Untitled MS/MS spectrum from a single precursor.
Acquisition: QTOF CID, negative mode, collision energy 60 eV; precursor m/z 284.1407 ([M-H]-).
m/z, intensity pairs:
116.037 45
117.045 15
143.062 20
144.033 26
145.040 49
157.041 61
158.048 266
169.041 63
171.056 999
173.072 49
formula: C16H19N3O2
rdbe: 9
groups: amide; benzene ring; pyrimidine
smiles: CC(NC(=O)CCc1nc2ccccc2c(=O)[nH]1)C1CC1
